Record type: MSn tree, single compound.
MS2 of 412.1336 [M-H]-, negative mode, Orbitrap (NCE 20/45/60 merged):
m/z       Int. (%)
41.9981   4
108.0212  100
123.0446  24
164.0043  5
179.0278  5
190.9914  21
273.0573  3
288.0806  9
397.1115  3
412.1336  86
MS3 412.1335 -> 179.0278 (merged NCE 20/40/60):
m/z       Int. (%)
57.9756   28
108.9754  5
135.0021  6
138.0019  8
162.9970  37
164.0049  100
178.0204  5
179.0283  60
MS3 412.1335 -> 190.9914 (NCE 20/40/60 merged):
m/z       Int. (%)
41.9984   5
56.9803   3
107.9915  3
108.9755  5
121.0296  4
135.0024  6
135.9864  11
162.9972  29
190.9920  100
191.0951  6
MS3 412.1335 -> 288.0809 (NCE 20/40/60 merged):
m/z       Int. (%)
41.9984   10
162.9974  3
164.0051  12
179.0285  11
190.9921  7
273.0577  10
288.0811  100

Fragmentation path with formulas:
C21H22N3O4S- -(C13H15NO3)-> C8H7N2OS-
C21H22N3O4S- -(C13H19NO2)-> C8H3N2O2S-
C21H22N3O4S- -(C7H8O2)-> C14H14N3O2S-
1. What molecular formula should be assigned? C21H23N3O4S
2. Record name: N-(4-methoxy-1,3-benzothiazol-2-yl)-4-(4-methoxyphenoxy)piperidine-1-carboxamide
3. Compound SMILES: COc1ccc(OC2CCN(C(=O)Nc3nc4c(OC)cccc4s3)CC2)cc1
